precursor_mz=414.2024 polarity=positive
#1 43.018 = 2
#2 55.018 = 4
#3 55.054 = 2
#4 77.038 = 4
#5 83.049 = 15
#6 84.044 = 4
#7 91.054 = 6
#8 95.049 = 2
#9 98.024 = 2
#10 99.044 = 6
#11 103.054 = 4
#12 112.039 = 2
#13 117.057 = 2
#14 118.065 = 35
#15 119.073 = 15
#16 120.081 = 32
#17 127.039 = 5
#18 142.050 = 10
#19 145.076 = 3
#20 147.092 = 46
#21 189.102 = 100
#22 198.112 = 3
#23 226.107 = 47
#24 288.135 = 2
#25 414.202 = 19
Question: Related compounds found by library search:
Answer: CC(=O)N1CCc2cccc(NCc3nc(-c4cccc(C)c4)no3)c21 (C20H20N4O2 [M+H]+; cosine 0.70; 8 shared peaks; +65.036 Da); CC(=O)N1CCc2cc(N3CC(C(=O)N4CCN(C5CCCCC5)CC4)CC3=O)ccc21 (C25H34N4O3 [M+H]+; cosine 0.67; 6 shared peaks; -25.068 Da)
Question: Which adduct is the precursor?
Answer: [M+H]+
Question: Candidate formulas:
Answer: C22H27N3O5 (+0.1 ppm), C17H30F3N3O3S (-2.1 ppm), C18H34F2NO3PS (-3.4 ppm), C21H32ClNO5 (-4.3 ppm); 45 CHNOPSFCl formulas within 5 ppm
Question: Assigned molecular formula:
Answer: C22H27N3O5
Question: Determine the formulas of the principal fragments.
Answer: 226.107 C11H16NO4+; 189.102 C11H13N2O+; 147.092 C9H11N2+; 120.081 C8H10N+; 118.065 C8H8N+
Question: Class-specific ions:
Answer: 91.054 = benzyl/tropylium
Question: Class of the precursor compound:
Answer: Azaspirodecane derivatives
Question: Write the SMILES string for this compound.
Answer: CC(=O)N1CCc2cc(N3CC(C(=O)N4CCC5(CC4)OCCO5)CC3=O)ccc21
Question: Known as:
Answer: 1-(1-ACETYL-2,3-DIHYDRO-1H-INDOL-5-YL)-4-{1,4-DIOXA-8-AZASPIRO[4.5]DECANE-8-CARBONYL}PYRROLIDIN-2-ONE
Question: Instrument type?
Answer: Orbitrap ID-X, MSn scans merged into one pseudo-MS2
Question: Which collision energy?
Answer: merged NCE 20/30/40/60
